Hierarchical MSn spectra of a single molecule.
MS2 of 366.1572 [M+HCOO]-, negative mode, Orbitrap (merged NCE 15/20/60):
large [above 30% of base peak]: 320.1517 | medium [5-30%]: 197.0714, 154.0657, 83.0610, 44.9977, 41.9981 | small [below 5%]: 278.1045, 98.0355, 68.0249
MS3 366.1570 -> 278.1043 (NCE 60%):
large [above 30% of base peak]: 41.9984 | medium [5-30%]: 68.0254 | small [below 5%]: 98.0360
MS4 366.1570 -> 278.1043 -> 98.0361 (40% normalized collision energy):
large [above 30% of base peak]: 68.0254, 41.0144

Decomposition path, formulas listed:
C19H20N5O3- -(C4H8O2)-> C15H12N5O-
Formula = C18H19N5O
Smiles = CC(C)n1ncnc1CNC(=O)c1cncc(-c2ccccc2)c1
